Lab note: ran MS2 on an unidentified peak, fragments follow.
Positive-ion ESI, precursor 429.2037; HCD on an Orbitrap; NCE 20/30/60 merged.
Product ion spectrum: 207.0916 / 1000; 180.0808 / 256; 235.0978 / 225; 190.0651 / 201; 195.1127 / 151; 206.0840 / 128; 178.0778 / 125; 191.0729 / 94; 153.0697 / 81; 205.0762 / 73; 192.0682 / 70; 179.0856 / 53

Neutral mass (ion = [M+H-H2O]+): 429.2037 + 17.0033 = 446.2070 Da.
5 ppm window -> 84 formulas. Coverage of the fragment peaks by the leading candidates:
C24H26N6O3 +0.8 ppm, 100%
C13H28F6N6O4 -1.4 ppm, 64%
C21H27FN6O4 -1.8 ppm, 100%
C24H34N2O2S2 +1.8 ppm, 85%
C12H29F2N10O4P -2.0 ppm, 97%
Coverage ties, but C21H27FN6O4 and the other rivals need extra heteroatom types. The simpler C24H26N6O3 is right (+0.8 ppm; RDBE 15).
Going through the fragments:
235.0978 C14H11N4+, loss of C10H14N2O2
207.0916 C14H11N2+, loss of C10H14N4O2
206.0840 C14H10N2+, loss of C10H15N4O2
195.1127 C10H15N2O2+, loss of C14H10N4
153.0697 C12H9+, loss of C12H16N6O2
Annotated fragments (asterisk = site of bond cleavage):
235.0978 *Cc1ccc(-c2ccccc2-c2nn[nH]n2)cc1
153.0697 *c1ccc(-c2ccccc2*)cc1
Identify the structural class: Benzene and substituted derivatives / Biphenyls and derivatives
The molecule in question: Olmesartan (C24H26N6O3), SMILES CCCc1nc(C(C)(C)O)c(C(=O)O)n1Cc1ccc(-c2ccccc2-c2nn[nH]n2)cc1.
